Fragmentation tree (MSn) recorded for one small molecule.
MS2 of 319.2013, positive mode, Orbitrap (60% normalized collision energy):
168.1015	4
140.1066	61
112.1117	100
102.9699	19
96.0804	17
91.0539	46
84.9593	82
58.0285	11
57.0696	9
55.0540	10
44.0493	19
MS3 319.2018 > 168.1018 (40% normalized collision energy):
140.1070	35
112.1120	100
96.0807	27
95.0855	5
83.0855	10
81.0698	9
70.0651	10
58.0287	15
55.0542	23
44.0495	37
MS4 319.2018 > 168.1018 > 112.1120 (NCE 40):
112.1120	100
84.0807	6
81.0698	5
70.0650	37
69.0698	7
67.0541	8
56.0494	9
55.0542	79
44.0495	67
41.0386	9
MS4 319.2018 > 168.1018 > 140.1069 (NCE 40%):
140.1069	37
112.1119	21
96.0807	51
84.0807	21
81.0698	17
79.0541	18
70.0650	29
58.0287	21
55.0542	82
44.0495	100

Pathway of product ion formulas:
C18H27N2O3+ -(C9H13NO)-> C9H14NO2+ -(C2O2)-> C7H14N+
C18H27N2O3+ -(C9H13NO)-> C9H14NO2+ -(CO)-> C8H14NO+
{"adduct": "[M+H]+", "formula": "C18H26N2O3", "smiles": "CCOc1ccccc1CNC(=O)CN1CCCCCCC1=O"}
